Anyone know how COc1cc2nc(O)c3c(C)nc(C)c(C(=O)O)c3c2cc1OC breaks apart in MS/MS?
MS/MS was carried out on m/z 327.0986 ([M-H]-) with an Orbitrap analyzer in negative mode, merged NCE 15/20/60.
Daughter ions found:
Peak	ProductMz	INTENSITY
1	210.080	0.124
2	223.087	1.000
3	225.067	0.026
4	225.103	0.090
5	238.075	0.071
6	251.082	0.039
7	253.097	0.382
8	283.108	0.752
